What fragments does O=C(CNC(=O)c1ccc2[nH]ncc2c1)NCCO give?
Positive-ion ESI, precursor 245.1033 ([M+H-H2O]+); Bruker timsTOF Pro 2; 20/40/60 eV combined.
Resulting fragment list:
strong (>30%): 145.041 [C8H5N2O+]
medium (5-30%): 86.098 90.035 117.046 [C7H5N2+] 118.050 135.057
CCS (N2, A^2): 162.0
